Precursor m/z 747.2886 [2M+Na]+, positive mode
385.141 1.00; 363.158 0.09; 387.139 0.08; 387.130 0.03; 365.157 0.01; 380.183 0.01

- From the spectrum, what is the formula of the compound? C15H26N2O6S
- Instrument: Bruker timsTOF Pro 2
- Collision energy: 20 eV
- Collision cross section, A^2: 267.7
